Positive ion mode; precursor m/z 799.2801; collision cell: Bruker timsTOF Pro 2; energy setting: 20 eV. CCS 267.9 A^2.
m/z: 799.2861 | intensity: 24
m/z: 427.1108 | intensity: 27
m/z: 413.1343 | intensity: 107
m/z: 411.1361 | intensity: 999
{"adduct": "[2M+Na]+", "formula": "C20H24N2O4S"}
